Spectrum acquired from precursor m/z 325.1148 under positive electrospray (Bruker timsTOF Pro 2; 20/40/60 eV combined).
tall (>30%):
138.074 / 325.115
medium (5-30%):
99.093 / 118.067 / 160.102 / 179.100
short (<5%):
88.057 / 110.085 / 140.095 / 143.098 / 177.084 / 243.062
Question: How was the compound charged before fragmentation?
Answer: [M+H]+
Question: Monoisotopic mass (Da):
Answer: 324.1068
Question: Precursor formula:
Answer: C11H19F2N4O3S+
Question: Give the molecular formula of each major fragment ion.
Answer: 243.062 C7H13F2N2O3S+; 160.102 C7H13FN2O+; 138.074 C5H10F2NO+; 99.093 C5H11N2+; 88.057 C4H7FN+
Question: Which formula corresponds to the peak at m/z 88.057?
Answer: C4H7FN+
Question: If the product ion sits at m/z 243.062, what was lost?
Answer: C4H6N2
Question: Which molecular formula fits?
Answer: C11H18F2N4O3S
Question: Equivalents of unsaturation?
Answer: 4
Question: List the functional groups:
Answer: alcohol; tertiary amine; sulfonamide; piperazine; pyrazole
Question: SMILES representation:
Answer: Cn1nccc1S(=O)(=O)N1CCN(CC(F)(F)CO)CC1
Question: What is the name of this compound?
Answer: 2,2-difluoro-3-{4-[(1-methyl-1H-pyrazol-5-yl)sulfonyl]piperazin-1-yl}propan-1-ol
